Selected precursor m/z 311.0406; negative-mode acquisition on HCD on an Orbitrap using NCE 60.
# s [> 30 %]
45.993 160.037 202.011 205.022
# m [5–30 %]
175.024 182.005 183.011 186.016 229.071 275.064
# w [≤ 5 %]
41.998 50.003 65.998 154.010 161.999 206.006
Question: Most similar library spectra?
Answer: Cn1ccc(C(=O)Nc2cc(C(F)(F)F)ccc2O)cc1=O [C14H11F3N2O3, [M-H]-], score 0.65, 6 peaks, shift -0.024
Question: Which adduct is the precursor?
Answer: [M+Cl]-
Question: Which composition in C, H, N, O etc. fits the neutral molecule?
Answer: C11H11F3N2O3
Question: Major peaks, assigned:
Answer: 275.064 C11H10F3N2O3-; 229.071 C11H10F3NO-; 160.037 C7H5F3N-; 45.993 NO2-
Question: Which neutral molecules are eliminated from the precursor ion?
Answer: ClH (hydrogen chloride) to 275.064
Question: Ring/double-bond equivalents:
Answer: 6
Question: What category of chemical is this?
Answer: Trifluoromethylbenzenes
Question: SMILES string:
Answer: O=[N+]([O-])c1ccc(NC(=O)C(C)C)cc1C(F)(F)F
Question: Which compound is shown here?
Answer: flutamide
